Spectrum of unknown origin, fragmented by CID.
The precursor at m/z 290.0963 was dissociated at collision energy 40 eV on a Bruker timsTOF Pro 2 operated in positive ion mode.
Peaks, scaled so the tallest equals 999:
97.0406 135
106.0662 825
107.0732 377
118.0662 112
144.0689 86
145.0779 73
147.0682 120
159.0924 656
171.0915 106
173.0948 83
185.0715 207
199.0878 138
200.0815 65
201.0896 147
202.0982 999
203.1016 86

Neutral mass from [M+H]+: 290.0963 - 1.0073 = 289.0890 Da.
40 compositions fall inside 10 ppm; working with C14H15N3O2S (+1.8 ppm; RDBE 9).
Formulas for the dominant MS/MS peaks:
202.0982 C11H12N3O+, loss of C3H4OS
185.0715 C11H9N2O+, loss of C3H7NOS
159.0924 C10H11N2+, loss of C4H5NO2S
106.0662 C7H8N+, loss of C7H8N2O2S
97.0406 C4H5N2O+, loss of C10H11NOS
Compound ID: N-[2-methyl-4-(pyrimidin-2-yloxy)phenyl]-2-(methylsulfanyl)acetamide; molecular formula C14H15N3O2S; SMILES CSCC(=O)Nc1ccc(Oc2ncccn2)cc1C
